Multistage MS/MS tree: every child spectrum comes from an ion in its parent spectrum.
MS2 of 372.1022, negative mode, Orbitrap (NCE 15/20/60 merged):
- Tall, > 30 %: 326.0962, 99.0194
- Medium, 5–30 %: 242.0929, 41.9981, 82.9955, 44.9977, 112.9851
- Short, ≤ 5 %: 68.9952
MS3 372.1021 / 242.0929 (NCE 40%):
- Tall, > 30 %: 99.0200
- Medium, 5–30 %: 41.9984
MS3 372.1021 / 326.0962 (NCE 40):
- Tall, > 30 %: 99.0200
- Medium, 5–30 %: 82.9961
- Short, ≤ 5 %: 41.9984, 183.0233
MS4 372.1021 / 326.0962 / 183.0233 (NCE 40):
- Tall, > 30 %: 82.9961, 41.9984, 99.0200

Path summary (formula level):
C18H18N3O4S-, minus C5H6O2S gives C13H12N3O2-
C18H18N3O4S-, minus CH2O2 gives C17H16N3O2S-, minus C10H9N gives C7H7N2O2S-
1. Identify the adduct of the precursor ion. [M+HCOO]-
2. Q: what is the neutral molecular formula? C17H17N3O2S
3. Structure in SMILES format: c1ccc2c(CCNC(=O)CNC(=O)c3cccs3)c[nH]c2c1
